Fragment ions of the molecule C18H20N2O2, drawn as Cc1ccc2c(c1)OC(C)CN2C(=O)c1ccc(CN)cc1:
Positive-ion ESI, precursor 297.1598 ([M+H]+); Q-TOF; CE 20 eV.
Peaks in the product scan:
m/z 297.1604, i 89, id C18H21N2O2+
m/z 280.1344, i 75, id C18H18NO2+
m/z 252.1393, i 9, id C17H18NO+
m/z 162.0924, i 50, id C10H12NO+
m/z 134.0607, i 100, id C8H8NO+
m/z 119.0500, i 20, id C8H7O+
m/z 106.0666, i 2, id C7H8N+
